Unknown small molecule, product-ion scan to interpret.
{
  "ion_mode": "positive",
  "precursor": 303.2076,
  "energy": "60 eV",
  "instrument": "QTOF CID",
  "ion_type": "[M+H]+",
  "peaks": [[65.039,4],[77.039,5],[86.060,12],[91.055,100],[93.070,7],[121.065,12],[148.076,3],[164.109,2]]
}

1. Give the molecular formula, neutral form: C18H26N2O2
2. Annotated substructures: amide; tertiary amine; benzene ring; piperidine
3. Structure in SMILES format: C=CC1CCN(Cc2ccccc2OCC(=O)N(C)C)CC1
